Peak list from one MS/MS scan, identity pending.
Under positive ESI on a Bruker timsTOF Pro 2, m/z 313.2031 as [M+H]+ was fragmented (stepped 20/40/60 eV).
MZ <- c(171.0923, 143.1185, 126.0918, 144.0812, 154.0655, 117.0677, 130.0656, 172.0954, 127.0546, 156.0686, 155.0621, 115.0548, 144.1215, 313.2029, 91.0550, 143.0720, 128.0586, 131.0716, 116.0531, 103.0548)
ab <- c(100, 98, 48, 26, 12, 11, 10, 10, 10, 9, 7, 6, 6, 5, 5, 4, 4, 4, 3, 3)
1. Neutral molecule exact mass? 312.1950
2. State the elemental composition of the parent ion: C18H25N4O+
3. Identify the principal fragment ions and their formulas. 171.0923 C11H11N2+; 143.1185 C7H15N2O+; 126.0918 C7H12NO+
4. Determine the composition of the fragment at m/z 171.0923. C11H11N2+
5. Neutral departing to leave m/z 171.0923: C7H14N2O
6. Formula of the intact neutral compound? C18H24N4O
7. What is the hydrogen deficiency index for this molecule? 9
8. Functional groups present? amide; tertiary amine; benzene ring; piperidine; pyrazole
9. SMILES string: Cc1cccc(-c2[nH]ncc2CN2CCCC(CC(N)=O)C2)c1
